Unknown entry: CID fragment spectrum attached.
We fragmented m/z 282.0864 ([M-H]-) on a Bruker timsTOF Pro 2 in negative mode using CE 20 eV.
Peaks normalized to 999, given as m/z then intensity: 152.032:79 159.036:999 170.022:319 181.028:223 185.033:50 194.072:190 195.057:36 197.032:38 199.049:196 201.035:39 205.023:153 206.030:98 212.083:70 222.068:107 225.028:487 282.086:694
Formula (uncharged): C13H12F3N3O
Functional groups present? amide, aniline nitrogen, nitrile, benzene ring, trifluoromethyl
Structure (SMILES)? c1(NCC(=O)NCC=C)ccc(C(F)(F)F)c(C#N)c1
